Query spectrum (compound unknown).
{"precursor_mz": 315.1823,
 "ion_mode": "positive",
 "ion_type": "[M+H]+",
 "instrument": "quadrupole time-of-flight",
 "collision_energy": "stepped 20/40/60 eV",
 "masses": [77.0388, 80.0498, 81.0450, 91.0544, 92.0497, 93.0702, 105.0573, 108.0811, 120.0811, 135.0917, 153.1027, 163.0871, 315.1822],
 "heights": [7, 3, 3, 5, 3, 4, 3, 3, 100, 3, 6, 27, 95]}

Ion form [M+H]+; neutral M computed as 315.1823 - 1.0073 = 314.1750.
Within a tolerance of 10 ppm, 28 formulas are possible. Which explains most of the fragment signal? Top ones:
C14H23FN4O3 -1.3 ppm, 100%
C17H22N4O2 +2.4 ppm, 100%
C15H27N2O3P -2.9 ppm, 100%
Result: C17H22N4O2 (+2.4 ppm, RDBE 9). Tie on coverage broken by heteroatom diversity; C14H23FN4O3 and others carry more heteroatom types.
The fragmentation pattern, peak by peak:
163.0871 C9H11N2O+, loss of C8H12N2O
153.1027 C8H13N2O+, loss of C9H10N2O
135.0917 C8H11N2+, loss of C9H12N2O2
120.0811 C8H10N+, loss of C9H13N3O2
105.0573 C7H7N+, loss of C10H16N3O2
91.0544 C7H7+, loss of C10H16N4O2
77.0388 C6H5+, loss of C11H18N4O2
Note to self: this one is Cc1cc(C)c(CNC(=O)C2CCCOC2c2cn[nH]c2)cn1, C17H22N4O2.
